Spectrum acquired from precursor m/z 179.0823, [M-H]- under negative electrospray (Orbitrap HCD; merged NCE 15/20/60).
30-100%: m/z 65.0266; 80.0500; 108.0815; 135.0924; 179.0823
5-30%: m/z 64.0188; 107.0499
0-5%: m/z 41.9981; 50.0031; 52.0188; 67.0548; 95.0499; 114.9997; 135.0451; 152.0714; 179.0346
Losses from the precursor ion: CO2 (carbon dioxide) to 135.0924. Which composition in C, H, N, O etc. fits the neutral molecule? C9H12N2O2. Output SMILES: c1nn(C)c(C(=O)O)c1C1CCC1. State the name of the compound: 4-cyclobutyl-1-methyl-1H-pyrazole-5-carboxylic acid.
